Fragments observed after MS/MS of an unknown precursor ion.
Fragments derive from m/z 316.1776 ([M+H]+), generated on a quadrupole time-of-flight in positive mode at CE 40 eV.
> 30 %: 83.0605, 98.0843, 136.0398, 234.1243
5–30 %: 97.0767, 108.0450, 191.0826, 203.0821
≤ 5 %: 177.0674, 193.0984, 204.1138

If [M+H]+ is correct, the neutral compound is 316.1776 - 1.0073 = 315.1703 Da.
Of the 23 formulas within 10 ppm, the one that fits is C16H21N5O2 (+2.5 ppm, RDBE 9).
Sub-formulas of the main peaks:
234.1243 C12H16N3O2+, loss of C4H6N2
203.0821 C11H11N2O2+, loss of C5H11N3
191.0826 C10H11N2O2+, loss of C6H11N3
177.0674 C9H9N2O2+, loss of C7H13N3
136.0398 C7H6NO2+, loss of C9H16N4
108.0450 C6H6NO+, loss of C10H16N4O
98.0843 C5H10N2+, loss of C11H12N3O2
97.0767 C5H9N2+, loss of C11H13N3O2
83.0605 C4H7N2+, loss of C12H15N3O2
So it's c1c(C(=O)N2CCN(C)C(c3nccn3C)C2)cc(O)nc1C, which fits C16H21N5O2.
